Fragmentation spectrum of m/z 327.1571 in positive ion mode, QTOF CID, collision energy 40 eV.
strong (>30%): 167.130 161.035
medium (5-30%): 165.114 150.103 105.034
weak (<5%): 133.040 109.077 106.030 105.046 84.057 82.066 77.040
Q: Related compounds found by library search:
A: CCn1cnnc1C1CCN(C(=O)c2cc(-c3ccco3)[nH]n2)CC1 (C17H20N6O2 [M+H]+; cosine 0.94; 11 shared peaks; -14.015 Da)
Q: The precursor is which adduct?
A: [M+H]+
Q: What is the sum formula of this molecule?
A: C16H18N6O2
Q: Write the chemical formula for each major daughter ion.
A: 167.130 C8H15N4+, 165.114 C8H13N4+, 161.035 C8H5N2O2+, 150.103 C8H12N3+, 82.066 C5H8N+
Q: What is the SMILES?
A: Cn1cnnc1C1CCN(C(=O)c2cc(-c3ccco3)[nH]n2)CC1
Q: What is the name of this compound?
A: 1-[5-(furan-2-yl)-1H-pyrazole-3-carbonyl]-4-(4-methyl-4H-1,2,4-triazol-3-yl)piperidine
